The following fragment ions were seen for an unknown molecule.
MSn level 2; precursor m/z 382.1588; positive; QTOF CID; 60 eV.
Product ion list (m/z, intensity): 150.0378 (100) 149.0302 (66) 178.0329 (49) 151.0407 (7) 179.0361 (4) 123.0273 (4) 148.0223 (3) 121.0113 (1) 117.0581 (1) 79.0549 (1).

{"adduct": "[M+H]+", "formula": "C21H23N3O2S", "smiles": "Cn1c(=O)sc2cc(CN3CCN(C(=O)Cc4ccccc4)CC3)ccc21"}
